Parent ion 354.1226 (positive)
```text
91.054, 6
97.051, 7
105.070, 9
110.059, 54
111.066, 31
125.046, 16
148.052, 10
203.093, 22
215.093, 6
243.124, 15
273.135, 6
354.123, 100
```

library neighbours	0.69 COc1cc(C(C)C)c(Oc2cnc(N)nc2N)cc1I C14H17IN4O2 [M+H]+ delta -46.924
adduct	[M+H]+
neutral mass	353.1158
formula	C14H19N5O4S
precursor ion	C14H20N5O4S+
fragments	243.124 C13H15N4O+, 203.093 C10H11N4O+, 125.046 C4H5N4O+, 111.066 C4H7N4+, 110.059 C4H6N4+
rdbe	8
groups	methoxy; sulfonamide; benzene ring; pyrimidine
smiles	COc1cc(C(C)C)c(Oc2cnc(N)nc2N)cc1S(N)(=O)=O
name	Gefapixant
instrument	Orbitrap ID-X, MSn scans merged into one pseudo-MS2
collision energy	NCE 20/40/45/60 merged
